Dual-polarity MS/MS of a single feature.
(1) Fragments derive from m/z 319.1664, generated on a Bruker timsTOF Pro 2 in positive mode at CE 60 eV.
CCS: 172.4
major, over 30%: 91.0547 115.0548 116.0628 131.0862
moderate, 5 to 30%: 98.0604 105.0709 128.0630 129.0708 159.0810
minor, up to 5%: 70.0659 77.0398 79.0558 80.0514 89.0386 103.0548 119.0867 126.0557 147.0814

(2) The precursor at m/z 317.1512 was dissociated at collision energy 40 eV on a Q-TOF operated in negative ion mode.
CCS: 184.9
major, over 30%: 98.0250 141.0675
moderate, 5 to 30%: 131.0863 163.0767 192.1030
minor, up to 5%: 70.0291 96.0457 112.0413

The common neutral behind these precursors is 318.1591 from 319.1664 as [M+H]+, 318.1585 from 317.1512 as [M-H]-.
{"formula": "C17H22N2O4", "fragments": "from the [M+H]+ precursor, 131.0862 C10H11+; 129.0708 C10H9+; 116.0628 C9H8+; 115.0548 C9H7+; 91.0547 C7H7+", "smiles": "Cc1cccc(CC(CNC(=O)C2CC(=O)N(C)C2)C(=O)O)c1"}
